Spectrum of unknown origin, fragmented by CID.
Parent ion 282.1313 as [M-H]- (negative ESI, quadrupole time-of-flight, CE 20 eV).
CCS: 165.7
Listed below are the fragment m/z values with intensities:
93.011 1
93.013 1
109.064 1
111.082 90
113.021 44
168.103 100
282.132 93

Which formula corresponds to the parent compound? C15H19F2NO2
Structure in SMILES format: C1CCC(C)(CNC(=O)c2cccc(F)c2F)C(O)C1
